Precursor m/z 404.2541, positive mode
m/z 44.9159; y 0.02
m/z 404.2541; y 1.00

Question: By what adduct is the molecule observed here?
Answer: [M+H]+
Question: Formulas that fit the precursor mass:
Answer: C22H33N3O4 (-0.7 ppm), C13H35FN7O4P (-1.0 ppm), C22H36ClF2NO (+3.7 ppm), C23H29N7 (-4.0 ppm); 23 CHNOPSFCl formulas within 5 ppm
Question: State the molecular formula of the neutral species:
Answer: C22H33N3O4
Question: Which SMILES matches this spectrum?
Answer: OC(COc1ccc2c(c1)c(C(C)=O)c(C)n2CC)CN1CCN(CCO)CC1
Question: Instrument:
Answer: Orbitrap ID-X
Question: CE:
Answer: NCE 20%
